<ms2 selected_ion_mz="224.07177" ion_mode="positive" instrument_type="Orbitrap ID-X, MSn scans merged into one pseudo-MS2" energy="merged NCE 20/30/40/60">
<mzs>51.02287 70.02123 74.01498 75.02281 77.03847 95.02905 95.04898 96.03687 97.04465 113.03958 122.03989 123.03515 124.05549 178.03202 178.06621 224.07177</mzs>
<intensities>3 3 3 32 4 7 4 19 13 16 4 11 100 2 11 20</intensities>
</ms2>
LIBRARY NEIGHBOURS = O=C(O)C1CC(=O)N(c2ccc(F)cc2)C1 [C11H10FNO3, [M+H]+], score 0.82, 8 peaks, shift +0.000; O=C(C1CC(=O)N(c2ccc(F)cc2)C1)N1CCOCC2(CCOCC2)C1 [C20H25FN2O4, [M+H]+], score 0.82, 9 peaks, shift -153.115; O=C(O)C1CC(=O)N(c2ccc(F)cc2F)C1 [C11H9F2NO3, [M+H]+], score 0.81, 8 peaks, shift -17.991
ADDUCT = [M+H]+
FORMULA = C11H10FNO3
PRECURSOR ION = C11H11FNO3+
FRAGMENTS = 178.06621 C10H9FNO+; 124.05549 C7H7FN+; 122.03989 C7H5FN+; 97.04465 C6H6F+; 96.03687 C6H5F+; 95.02905 C6H4F+; 77.03847 C6H5+; 75.02281 C6H3+
NEUTRAL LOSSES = CH2O2 (formic acid (or H2O + CO)) to 178.06621
DIAGNOSTIC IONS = 77.03847 = phenyl
SMILES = C1(C(=O)O)CC(=O)N(c2cccc(F)c2)C1
